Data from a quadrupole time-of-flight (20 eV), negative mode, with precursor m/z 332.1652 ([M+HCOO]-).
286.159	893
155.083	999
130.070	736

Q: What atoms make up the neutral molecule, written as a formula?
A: C13H25N3O2S
Q: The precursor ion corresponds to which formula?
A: C14H26N3O4S-
Q: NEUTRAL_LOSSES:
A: CH2O2 (formic acid from the adduct) to 286.159
Q: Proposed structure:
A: CCCNC(=O)CCNC(=O)N1CCSCCC1C
